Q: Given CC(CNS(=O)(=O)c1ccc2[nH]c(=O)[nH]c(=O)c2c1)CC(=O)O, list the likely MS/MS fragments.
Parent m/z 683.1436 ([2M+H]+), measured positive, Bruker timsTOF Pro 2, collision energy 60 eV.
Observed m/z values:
# m/z (Th);Abundance;Ion
134.0227;0.08;
161.0355;0.44;C8H5N2O2+
179.0468;0.08;
224.9971;1.00;C8H5N2O4S+
CCS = 236.6
